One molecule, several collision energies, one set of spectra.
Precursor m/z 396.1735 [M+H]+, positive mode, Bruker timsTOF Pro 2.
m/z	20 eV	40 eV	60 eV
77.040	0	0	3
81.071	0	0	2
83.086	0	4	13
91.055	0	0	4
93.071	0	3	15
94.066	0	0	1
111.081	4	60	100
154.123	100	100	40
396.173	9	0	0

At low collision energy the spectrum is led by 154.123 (C9H16NO+); at high energy, 111.081 (C7H11O+) takes over.
Q: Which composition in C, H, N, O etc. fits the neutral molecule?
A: C19H23F2N3O4
Q: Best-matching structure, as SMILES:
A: COc1cc(-c2noc(CN3CCC4(CCCOC4)C3)n2)ccc1OC(F)F
Q: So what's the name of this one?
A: 2-({3-[4-(difluoromethoxy)-3-methoxyphenyl]-1,2,4-oxadiazol-5-yl}methyl)-7-oxa-2-azaspiro[4.5]decane
